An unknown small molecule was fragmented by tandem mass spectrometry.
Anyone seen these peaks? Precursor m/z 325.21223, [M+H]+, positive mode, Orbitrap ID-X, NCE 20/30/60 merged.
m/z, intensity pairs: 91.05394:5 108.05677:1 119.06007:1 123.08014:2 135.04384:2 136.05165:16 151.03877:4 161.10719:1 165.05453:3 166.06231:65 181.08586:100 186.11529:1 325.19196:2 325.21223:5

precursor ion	C17H29N2O4+
formula	C17H28N2O4
groups	methoxy, secondary amine, tertiary amine, benzene ring, morpholine
smiles	COc1ccc(CNCCCN2CCOCC2)c(OC)c1OC
